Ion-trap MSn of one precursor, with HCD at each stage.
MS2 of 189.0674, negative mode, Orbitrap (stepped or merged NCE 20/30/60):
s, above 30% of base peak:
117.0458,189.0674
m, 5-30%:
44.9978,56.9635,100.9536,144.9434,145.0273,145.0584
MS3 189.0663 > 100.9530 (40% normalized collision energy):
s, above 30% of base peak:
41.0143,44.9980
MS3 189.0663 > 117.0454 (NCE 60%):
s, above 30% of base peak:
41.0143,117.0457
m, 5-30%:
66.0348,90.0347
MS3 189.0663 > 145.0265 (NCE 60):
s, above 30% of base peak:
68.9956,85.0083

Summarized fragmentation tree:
C10H9N2O2- -(C3H4O2)-> C7H5N2-
What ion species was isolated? [M-H]-. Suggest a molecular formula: C10H10N2O2. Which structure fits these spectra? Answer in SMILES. CC(C(=O)O)n1cnc2ccccc21. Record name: 2-(1H-benzimidazol-1-yl)propanoic acid.
